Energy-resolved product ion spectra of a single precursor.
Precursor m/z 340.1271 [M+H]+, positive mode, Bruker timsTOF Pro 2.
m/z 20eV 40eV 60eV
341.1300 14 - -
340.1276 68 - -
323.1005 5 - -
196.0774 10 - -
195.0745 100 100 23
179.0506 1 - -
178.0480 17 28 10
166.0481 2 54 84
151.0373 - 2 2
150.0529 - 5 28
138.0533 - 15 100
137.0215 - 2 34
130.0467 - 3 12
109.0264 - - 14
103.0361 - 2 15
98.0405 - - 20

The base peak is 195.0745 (C7H10F3N2O+) when the collision energy is low and 138.0533 (C5H7F3N+) when it is high.
Q: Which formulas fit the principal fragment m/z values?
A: 195.0745 C7H10F3N2O+; 178.0480 C7H7F3NO+; 166.0481 C6H7F3NO+; 150.0529 C6H7F3N+; 138.0533 C5H7F3N+; 137.0215 C5H4F3O+; 130.0467 C6H6F2N+; 109.0264 C4H4F3+
Q: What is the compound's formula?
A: C16H16F3N3O2
Q: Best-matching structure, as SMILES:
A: NC(=O)C1CN(Cc2cc(-c3ccccc3)on2)CC1C(F)(F)F
